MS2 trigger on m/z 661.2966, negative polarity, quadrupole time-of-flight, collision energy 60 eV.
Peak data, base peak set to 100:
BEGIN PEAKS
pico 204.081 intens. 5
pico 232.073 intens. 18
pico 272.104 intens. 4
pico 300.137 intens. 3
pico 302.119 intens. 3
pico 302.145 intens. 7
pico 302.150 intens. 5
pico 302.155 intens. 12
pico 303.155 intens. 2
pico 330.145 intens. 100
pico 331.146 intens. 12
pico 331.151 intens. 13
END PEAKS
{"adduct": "[2M-H]-", "neutral_mass": "331.1532", "formula": "C17H21N3O4", "fragments": "330.145 C17H20N3O4-; 302.150 C16H20N3O3-; 300.137 C16H18N3O3-; 272.104 C14H14N3O3-; 232.073 C11H10N3O3-", "smiles": "COC1CC(N(C)C(=O)c2cnc3c(c2)NC(=O)CO3)C12CCC2"}
